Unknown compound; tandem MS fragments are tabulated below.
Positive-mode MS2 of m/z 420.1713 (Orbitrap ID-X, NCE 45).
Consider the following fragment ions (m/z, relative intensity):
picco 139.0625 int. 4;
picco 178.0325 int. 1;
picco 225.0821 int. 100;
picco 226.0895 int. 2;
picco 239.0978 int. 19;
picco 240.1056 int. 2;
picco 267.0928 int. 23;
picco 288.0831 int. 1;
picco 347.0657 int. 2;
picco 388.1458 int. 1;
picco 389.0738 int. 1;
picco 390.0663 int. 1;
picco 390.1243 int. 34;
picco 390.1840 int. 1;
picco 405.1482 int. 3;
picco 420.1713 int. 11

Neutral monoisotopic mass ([M+H]+): 420.1713 - 1.0073 = 419.1640 Da
At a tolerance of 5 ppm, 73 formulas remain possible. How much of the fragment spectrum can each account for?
C17H30N3O5PS -0.8 ppm, 97%
C24H22FN3O3 -1.2 ppm, 97%
C18H30ClN3O4S -1.3 ppm, 97%
C25H26NO3P -2.4 ppm, 96%
Fragment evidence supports C24H22FN3O3 and C17H30N3O5PS equally; accepted formula C24H22FN3O3 at -1.2 ppm with RDBE 15.
Assign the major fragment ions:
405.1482 C23H20FN3O3+, loss of a methyl radical (CH3)
390.1243 C22H17FN3O3+, loss of C2H6
267.0928 C16H12FN2O+, loss of C8H11NO2
239.0978 C15H12FN2+, loss of C9H11NO3
225.0821 C14H10FN2+, loss of C10H13NO3
139.0625 C7H9NO2+, loss of C17H14FN2O
Rough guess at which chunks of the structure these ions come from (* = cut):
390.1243 *Oc1ccc(O*)c(NC(=O)CCc2c(-c3ccc(F)cc3)nc3ccccn23)c1
267.0928 *C(=O)CCc1c(-c2ccc(F)cc2)nc2ccccn12
239.0978 *CCc1c(-c2ccc(F)cc2)nc2ccccn12
225.0821 *Cc1c(-c2ccc(F)cc2)nc2ccccn12
Output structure COc1ccc(OC)c(NC(=O)CCc2c(-c3ccc(F)cc3)nc3ccccn23)c1, formula C24H22FN3O3.
